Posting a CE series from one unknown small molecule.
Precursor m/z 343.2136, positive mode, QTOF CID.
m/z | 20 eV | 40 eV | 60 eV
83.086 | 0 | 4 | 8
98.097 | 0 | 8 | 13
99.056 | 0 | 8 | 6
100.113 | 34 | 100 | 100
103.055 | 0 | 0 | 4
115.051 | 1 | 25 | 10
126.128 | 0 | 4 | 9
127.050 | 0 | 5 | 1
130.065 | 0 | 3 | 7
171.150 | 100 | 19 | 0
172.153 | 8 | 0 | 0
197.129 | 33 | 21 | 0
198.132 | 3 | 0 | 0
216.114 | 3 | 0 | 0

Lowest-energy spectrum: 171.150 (C9H19N2O+) on top. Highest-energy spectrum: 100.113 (C6H14N+) on top.
Precursor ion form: [M+H]+
Fragment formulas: 197.129 C10H17N2O2+; 171.150 C9H19N2O+; 115.051 C4H7N2O2+; 100.113 C6H14N+; 98.097 C6H12N+
What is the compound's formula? C19H26N4O2
Predicted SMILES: CC(NC(=O)NCCc1cccc(C#N)c1)C(=O)N1CCCCC1C
